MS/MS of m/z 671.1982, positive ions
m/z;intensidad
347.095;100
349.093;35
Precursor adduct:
[2M+Na]+
Chemical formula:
C16H18ClFN2O2
Instrument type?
Bruker timsTOF Pro 2
Collision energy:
40 eV
CCS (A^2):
237.4
